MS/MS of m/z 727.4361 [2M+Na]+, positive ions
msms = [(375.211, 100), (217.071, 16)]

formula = C16H28N6O3
instrument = Bruker timsTOF Pro 2
collision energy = 60 eV
ccs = 261.6
